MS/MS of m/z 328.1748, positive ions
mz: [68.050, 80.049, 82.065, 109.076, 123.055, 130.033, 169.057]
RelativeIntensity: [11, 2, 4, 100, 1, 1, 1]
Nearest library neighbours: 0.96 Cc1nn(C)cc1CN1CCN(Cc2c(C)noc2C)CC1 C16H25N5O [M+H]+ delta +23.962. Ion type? [M+H]+. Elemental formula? C15H20F3N5. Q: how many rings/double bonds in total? 7. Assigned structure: Cc1nn(C)cc1CNCC1CCc2nc(C(F)(F)F)cn2C1. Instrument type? Bruker timsTOF Pro 2. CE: 60 eV. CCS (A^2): 166.9.
